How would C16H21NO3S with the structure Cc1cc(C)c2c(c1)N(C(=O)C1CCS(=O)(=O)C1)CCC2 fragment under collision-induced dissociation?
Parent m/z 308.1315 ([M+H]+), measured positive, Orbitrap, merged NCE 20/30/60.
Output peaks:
- 44.9792 | 6
- 55.0541 | 22
- 85.0105 | 9
- 129.0006 | 20
- 134.0964 | 49
- 146.0966 | 9
- 147.0112 | 14
- 160.1122 | 9
- 161.1201 | 19
- 162.1279 | 100
- 165.0219 | 10
- 308.1321 | 48
